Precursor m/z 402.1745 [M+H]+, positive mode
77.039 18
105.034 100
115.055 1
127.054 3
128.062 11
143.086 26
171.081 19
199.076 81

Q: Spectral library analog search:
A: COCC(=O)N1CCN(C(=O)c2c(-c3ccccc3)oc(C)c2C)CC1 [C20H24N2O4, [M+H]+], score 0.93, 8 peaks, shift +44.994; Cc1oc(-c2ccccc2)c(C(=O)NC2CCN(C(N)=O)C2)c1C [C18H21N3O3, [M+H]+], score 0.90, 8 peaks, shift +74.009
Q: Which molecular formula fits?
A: C22H27NO4S
Q: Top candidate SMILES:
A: Cc1oc(-c2ccccc2)c(C(=O)N2CCS(=O)(=O)C3(CCCCC3)C2)c1C
Q: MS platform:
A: Bruker timsTOF Pro 2
Q: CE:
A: 60 eV
Q: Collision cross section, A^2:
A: 191.5
